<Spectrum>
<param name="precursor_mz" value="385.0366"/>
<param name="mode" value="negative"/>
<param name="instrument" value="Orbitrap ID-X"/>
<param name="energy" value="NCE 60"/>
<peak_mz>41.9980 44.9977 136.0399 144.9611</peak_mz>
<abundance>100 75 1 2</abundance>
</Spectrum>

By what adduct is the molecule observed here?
[M+HCOO]-
Neutral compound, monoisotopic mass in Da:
340.0381
Formulas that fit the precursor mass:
C12H17ClO7S (+0.1 ppm), C15H14Cl2N2O3 (+0.7 ppm), C13H13ClN4O3S (-3.8 ppm); 67 CHNOPSFCl formulas within 5 ppm
Formula:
C15H14Cl2N2O3
Which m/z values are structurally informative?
41.9980 = cyanate
Substructures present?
amide, benzene ring, furan, aryl chloride
Enter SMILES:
O=C(NCCCNC(=O)c1cc(Cl)ccc1Cl)c1ccco1
